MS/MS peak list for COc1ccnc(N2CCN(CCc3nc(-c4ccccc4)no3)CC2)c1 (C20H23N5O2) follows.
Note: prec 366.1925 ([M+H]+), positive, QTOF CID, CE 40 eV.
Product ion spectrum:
Major (30-100%) at m/z 151.087 177.103.
Moderate (5-30%) at m/z 82.066 125.072 149.072 175.087 206.129.
Minor (0-5%) at m/z 163.087.
CCS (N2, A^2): 182.0
